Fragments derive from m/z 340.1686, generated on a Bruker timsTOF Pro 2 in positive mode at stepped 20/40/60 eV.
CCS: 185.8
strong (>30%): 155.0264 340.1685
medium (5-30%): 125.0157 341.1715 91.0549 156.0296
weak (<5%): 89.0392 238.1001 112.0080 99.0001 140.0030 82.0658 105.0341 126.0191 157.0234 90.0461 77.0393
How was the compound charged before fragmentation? [M+H]+. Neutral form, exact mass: 339.1601. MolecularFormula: C18H26ClNO3. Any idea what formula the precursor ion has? C18H27ClNO3+. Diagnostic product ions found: 125.0157 = chlorobenzyl, 91.0549 = benzyl/tropylium. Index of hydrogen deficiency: 6. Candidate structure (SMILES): C1COCCC1OC1CCN(Cc2cc(OC)ccc2Cl)CC1.
